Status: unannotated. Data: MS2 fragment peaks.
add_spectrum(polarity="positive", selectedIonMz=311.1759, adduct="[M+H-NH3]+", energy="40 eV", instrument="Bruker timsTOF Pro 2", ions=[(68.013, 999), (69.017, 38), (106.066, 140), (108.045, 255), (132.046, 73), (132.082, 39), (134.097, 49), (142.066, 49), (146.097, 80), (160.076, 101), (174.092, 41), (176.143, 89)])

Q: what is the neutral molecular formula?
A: C19H25N3O2
Q: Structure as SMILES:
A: c1c(C(C)(C)N)noc1C(=O)N1CC(CC)(CC)c2ccccc21
